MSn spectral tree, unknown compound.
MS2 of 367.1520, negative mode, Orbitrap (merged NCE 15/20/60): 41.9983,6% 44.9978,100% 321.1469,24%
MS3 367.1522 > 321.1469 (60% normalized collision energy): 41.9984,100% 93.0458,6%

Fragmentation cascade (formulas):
C18H19N6O3- -(CH2O2)-> C17H17N6O-
1. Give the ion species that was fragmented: [M+HCOO]-
2. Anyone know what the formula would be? C17H18N6O
3. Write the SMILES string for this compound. C1(c2nnc3ccccn23)CCN(c2ccncc2C(N)=O)CC1
